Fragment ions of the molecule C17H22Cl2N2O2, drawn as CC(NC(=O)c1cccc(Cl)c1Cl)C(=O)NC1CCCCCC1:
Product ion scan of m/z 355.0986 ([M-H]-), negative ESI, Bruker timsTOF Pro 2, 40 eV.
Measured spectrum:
S [>30%]:
209.130 [C11H17N2O2-]
M [5-30%]:
181.134 [C10H17N2O-] / 194.106 [C10H14N2O2-]
W [<5%]:
144.959 / 144.962 [C6H3Cl2-] / 194.113
